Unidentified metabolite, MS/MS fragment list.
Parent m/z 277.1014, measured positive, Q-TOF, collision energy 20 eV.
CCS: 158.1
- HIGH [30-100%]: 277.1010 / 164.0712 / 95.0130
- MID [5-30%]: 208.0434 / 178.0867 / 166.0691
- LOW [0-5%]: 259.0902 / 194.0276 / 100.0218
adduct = [M+H]+
fragments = 178.0867 C10H12NO2+, 164.0712 C9H10NO2+, 95.0130 C5H3O2+
formula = C14H16N2O2S
rdbe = 8
groups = amide; piperidine; furan; thiazole
smiles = Cc1csc(C2CCCCN2C(=O)c2ccoc2)n1
